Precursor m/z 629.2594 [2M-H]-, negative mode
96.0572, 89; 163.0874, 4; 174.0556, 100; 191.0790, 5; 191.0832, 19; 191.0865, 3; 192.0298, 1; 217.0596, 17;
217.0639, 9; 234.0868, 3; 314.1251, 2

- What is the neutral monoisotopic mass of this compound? 315.1331
- Deduce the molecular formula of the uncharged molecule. C15H17N5O3
- PRECURSOR_FORMULA: C30H33N10O6-
- What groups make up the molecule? lactam, urea, benzene ring, pyrazole
- Proposed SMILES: CC(NC(=O)NCc1cc[nH]n1)c1ccc2c(c1)NC(=O)CO2
- Identified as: 1-[1-(3-oxo-3,4-dihydro-2H-1,4-benzoxazin-6-yl)ethyl]-3-[(1H-pyrazol-3-yl)methyl]urea
- Instrument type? Bruker timsTOF Pro 2
- CE: 60 eV
- CCS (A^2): 229.5
